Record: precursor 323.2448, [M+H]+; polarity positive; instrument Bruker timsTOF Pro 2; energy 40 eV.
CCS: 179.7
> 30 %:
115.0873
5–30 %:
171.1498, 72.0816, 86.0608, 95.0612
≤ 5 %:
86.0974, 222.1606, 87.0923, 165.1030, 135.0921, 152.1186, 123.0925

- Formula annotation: C17H30N4O2
- Enter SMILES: CCN(CC(=O)NC(C)(C)C)CC1CCOC1c1ccnn1C
